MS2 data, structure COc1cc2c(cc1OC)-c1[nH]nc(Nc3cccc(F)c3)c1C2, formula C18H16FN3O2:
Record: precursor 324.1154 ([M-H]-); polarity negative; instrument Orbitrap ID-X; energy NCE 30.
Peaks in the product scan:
280.0772 29
294.0665 1000
309.0898 459
324.1134 98
